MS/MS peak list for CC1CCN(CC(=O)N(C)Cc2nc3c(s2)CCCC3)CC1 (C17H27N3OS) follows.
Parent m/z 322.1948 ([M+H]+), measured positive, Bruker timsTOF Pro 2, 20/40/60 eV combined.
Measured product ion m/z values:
strong (>30%): 112.113 322.195
medium (5-30%): 152.054 223.091
weak (<5%): 70.066
CCS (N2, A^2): 179.9
